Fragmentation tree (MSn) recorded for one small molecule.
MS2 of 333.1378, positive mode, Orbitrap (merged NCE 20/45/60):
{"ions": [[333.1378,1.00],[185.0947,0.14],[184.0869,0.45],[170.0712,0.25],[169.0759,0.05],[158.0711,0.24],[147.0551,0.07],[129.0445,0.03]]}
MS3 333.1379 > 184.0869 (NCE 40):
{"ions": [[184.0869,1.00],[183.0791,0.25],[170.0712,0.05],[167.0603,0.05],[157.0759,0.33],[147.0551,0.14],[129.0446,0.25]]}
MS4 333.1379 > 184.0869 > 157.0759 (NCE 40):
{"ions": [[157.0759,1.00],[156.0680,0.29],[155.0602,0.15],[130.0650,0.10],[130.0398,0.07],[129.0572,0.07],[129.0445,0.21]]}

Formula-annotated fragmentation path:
C16H21N4O2S+ -(C5H11NO2S)-> C11H10N3+ -(CHN)-> C10H9N2+
ADDUCT	[M+H]+
FORMULA	C16H20N4O2S
SMILES	CN(CC1CN(c2cnc3ccccc3n2)C1)S(=O)(=O)C1CC1
